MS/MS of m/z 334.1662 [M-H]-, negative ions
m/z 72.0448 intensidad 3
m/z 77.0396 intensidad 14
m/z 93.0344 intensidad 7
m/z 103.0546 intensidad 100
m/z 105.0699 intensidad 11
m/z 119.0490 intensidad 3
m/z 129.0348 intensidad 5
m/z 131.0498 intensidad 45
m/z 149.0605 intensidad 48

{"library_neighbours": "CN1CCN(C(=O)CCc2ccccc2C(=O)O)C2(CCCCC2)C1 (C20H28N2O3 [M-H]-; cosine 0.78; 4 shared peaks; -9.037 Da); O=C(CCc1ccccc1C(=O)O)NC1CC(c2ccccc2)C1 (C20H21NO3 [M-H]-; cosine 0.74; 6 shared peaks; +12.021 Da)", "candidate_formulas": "C18H25NO5 (+0.6 ppm), C9H24F3N7OS (+5.9 ppm), C17H26N3O2P (-8.3 ppm), C11H25F4N5S (-9.6 ppm); 28 CHNOPSFCl formulas within 10 ppm", "formula": "C18H25NO5", "smiles": "COCC1CN(C(=O)CCc2ccccc2C(=O)O)CC(C)(C)O1", "instrument": "Bruker timsTOF Pro 2", "collision_energy": "60 eV", "ccs": "191.3"}
